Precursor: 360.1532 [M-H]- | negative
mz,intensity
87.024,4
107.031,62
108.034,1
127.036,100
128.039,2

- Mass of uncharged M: 361.1602
- Candidate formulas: C14H27N5O2S2 (-0.4 ppm), C19H21F2N3O2 (+0.8 ppm), C10H27N5O7S (-7.3 ppm), C17H29FNO2PS (-9.9 ppm); 65 CHNOPSFCl formulas within 10 ppm
- Which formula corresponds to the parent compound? C19H21F2N3O2
- Structure, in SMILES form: C(C1CC1)n1nccc1C1OCCC1NC(=O)c1c(F)ccc(C)c1F
- Which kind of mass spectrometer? Bruker timsTOF Pro 2
- CE: 40 eV
- CCS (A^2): 186.5
